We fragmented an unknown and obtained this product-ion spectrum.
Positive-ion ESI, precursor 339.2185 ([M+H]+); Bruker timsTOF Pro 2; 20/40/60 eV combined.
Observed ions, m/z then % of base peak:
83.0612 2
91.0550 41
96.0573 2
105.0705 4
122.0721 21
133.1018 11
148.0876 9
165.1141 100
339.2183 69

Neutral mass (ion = [M+H]+): 339.2185 - 1.0073 = 338.2112 Da.
Accurate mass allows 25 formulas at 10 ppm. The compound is C20H26N4O (+1.7 ppm, 10 rings plus double bonds).
Peak-by-peak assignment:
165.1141 C8H13N4+, loss of C12H14O
148.0876 C8H10N3+, loss of C12H17NO
133.1018 C10H13+, loss of C10H14N4O
122.0721 C6H8N3+, loss of C14H19NO
105.0705 C8H9+, loss of C12H18N4O
91.0550 C7H7+, loss of C13H20N4O; benzyl/tropylium
These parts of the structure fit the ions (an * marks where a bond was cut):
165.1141 *N1CCN(c2cccnn2)CC1
148.0876 *CCN(CC*)c1cccnn1
133.1018 *C(c1ccccc1)C(C)C
105.0705 *CC(*)c1ccccc1
Output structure CC(C)C(CC(=O)N1CCN(c2cccnn2)CC1)c1ccccc1, formula C20H26N4O.
